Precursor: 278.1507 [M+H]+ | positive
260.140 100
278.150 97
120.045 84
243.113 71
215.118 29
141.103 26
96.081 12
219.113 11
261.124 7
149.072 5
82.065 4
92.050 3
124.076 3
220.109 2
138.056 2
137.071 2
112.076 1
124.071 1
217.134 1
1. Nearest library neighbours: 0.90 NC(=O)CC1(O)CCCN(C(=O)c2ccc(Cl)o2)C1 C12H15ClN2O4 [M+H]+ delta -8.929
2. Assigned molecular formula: C14H19N3O3
3. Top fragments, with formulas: 260.140 C14H18N3O2+, 243.113 C14H15N2O2+, 215.118 C13H15N2O+, 141.103 C7H13N2O+, 120.045 C7H6NO+
4. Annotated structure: Cc1ccc(C(=O)N2CCCC(O)(CC(N)=O)C2)cn1
5. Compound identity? 2-[3-hydroxy-1-(6-methylpyridine-3-carbonyl)piperidin-3-yl]acetamide
6. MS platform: Bruker timsTOF Pro 2
7. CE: 20 eV
8. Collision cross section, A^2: 161.1
